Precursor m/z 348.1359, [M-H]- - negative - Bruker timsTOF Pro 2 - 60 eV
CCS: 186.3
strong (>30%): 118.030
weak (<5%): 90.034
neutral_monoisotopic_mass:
349.1426
Formula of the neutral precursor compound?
C20H19N3O3
Key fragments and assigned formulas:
118.030 C7H4NO-
Q: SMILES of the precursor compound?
O=C(COc1ccc(-c2nnco2)cc1)NC(c1ccccc1)C1CC1
